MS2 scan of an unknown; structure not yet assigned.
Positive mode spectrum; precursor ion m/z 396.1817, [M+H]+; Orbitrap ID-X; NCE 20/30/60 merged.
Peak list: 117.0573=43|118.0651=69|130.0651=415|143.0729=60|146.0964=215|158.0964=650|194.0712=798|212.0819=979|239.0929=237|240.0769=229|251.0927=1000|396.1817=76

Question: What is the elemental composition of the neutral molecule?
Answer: C24H21N5O
Question: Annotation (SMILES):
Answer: c1cc(-c2cnc3[nH]ccc3c2)cc(C(=O)N2CC3(CCC3)C2c2cccnc2)n1
